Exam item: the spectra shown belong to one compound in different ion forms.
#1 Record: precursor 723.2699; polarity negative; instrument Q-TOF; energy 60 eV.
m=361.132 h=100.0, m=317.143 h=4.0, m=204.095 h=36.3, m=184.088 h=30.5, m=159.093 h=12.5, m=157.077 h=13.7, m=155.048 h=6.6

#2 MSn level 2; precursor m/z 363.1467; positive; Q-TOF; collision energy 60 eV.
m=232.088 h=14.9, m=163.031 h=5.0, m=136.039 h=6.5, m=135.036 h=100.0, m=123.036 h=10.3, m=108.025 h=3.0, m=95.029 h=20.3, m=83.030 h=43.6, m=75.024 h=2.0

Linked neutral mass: 362.1386 from 723.2699 as [2M-H]-, 362.1394 from 363.1467 as [M+H]+
1. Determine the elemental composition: C17H19FN4O4
2. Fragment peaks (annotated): from the [2M-H]- precursor, 361.132 C17H18FN4O4-, 204.095 C11H11FN3-, 184.088 C11H10N3-
3. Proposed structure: CCCc1nc(C(=O)N2CCOC(C(=O)O)C2)nn1-c1ccccc1F
4. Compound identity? 4-[1-(2-fluorophenyl)-5-propyl-1H-1,2,4-triazole-3-carbonyl]morpholine-2-carboxylic acid
